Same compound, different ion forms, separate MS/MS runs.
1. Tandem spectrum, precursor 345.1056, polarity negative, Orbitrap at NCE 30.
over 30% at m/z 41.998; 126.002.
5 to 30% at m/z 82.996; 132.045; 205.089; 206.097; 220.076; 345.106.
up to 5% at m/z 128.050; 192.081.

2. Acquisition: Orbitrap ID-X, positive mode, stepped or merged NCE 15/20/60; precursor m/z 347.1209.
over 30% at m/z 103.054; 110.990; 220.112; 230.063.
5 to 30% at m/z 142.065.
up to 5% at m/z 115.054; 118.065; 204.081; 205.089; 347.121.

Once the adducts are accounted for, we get 346.1129 from 345.1056 as [M-H]-, 346.1136 from 347.1209 as [M+H]+.
{"formula": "C21H18N2OS", "fragments": "from the [M+H]+ precursor, 230.063 C13H12NOS+; 220.112 C16H14N+; 142.065 C10H8N+; 110.990 C5H3OS+; 103.054 C8H7+", "smiles": "O=C(NCC(c1ccccc1)c1c[nH]c2ccccc12)c1cccs1"}
